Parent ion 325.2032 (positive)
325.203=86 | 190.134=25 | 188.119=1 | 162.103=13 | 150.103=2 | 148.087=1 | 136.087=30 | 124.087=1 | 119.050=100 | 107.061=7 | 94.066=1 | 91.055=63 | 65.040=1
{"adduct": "[M+H]+", "neutral_mass": "324.1950", "formula": "C19H24N4O", "fragments": "190.134 C11H16N3+; 162.103 C9H12N3+; 136.087 C7H10N3+; 119.050 C8H7O+; 107.061 C6H7N2+; 91.055 C7H7+", "smiles": "Cc1cc(C)nc(N2CCC(NC(=O)c3ccccc3C)CC2)n1", "instrument": "Bruker timsTOF Pro 2", "collision_energy": "stepped 20/40/60 eV", "ccs": "180.6"}
